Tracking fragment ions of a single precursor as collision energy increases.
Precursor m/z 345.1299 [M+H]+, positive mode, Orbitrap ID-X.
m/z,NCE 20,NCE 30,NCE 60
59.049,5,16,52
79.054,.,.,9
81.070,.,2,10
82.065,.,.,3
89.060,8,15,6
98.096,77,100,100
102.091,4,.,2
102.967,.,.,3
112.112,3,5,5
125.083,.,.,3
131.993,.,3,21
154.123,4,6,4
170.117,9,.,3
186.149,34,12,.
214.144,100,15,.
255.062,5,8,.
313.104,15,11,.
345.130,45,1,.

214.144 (C11H20NO3+) is most intense at low collision energy but is overtaken by 98.096 (C6H12N+) at high collision energy.
1. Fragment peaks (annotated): 313.104 C14H21N2O2S2+; 214.144 C11H20NO3+; 186.149 C10H20NO2+; 131.993 C4H6NS2+; 98.096 C6H12N+; 89.060 C4H9O2+; 59.049 C3H7O+
2. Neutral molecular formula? C15H24N2O3S2
3. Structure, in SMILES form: COCC(OC)C(=O)N1CCC(CSc2nc(C)cs2)CC1
